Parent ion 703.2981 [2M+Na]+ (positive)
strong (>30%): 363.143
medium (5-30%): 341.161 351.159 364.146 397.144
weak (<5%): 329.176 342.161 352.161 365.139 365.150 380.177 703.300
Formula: C18H20N4O3. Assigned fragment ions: 363.143 C18H20N4NaO3+. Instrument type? Bruker timsTOF Pro 2. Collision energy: 20 eV. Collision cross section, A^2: 256.9.
